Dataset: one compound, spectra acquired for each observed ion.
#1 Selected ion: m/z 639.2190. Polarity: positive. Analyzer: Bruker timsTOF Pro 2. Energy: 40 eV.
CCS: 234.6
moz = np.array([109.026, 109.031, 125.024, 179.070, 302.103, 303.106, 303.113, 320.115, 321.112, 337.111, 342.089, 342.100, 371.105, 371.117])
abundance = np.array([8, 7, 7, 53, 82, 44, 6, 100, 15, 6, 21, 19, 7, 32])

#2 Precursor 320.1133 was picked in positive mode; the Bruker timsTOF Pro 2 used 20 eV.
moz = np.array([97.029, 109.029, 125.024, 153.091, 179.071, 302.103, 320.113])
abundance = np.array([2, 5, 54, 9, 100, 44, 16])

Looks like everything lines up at 319.1059 from 639.2190 as [2M+H]+; 319.1060 from 320.1133 as [M+H]+ neutral.
{"formula": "C16H17NO6", "fragments": "from the [M+H]+ precursor, 302.103 C16H16NO5+; 179.071 C10H11O3+; 153.091 C9H13O2+; 125.024 C6H5O3+; 109.029 C6H5O2+", "smiles": "COc1cc(C(=O)NCc2ccc(C(=O)O)o2)cc(OC)c1C"}
